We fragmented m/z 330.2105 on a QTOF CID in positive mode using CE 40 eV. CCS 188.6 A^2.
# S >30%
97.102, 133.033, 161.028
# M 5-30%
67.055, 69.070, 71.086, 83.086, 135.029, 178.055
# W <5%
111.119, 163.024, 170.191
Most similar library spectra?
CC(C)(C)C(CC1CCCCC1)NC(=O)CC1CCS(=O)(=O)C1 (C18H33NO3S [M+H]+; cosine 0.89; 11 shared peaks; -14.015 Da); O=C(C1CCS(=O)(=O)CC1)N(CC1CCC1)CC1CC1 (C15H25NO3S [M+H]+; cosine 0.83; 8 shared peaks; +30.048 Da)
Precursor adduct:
[M+H]+
Anyone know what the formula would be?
C17H31NO3S
Identify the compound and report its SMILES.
CCC(C)(C)C1CCC(NC(=O)C2CCS(=O)(=O)CC2)CC1
State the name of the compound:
N-[4-(2-methylbutan-2-yl)cyclohexyl]-1,1-dioxo-1lambda6-thiane-4-carboxamide
